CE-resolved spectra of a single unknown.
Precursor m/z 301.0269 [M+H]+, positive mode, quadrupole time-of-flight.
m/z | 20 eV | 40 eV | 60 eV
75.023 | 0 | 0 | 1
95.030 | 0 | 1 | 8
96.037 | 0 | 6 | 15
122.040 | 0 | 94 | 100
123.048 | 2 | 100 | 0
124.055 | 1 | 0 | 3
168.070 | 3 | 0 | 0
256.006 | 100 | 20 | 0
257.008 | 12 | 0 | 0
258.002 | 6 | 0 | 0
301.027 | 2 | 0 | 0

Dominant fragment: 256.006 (C8H6F4NO2S+) at low energy, 122.040 (C7H5FN+) at high energy.
Question: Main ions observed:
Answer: 256.006 C8H6F4NO2S+; 123.048 C7H6FN+; 122.040 C7H5FN+; 96.037 C6H5F+
Question: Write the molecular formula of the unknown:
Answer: C9H8F4N2O3S
Question: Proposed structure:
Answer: NC(=O)CNc1ccc(F)cc1S(=O)(=O)C(F)(F)F
